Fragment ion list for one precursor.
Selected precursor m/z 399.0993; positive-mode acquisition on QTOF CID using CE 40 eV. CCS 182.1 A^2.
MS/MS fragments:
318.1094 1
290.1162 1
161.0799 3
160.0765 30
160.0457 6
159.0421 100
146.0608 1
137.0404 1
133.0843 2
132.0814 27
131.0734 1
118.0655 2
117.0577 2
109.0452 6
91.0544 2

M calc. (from [M+H]+): 399.0993 - 1.0073 = 398.0920 Da
Elemental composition C18H17F3N2O3S (+2.1 ppm, RDBE 10), picked from 216 formulas within 10 ppm.
Formulas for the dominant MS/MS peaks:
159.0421 C8H6F3+, loss of C10H12N2O3S
109.0452 C7H6F+, loss of C11H12F2N2O3S
Suggested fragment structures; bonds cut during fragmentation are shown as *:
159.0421 *Cc1ccccc1C(F)(F)F
Our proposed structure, O=C1Cc2ccccc2N1CCNS(=O)(=O)Cc1ccccc1C(F)(F)F, matches the formula C18H17F3N2O3S.
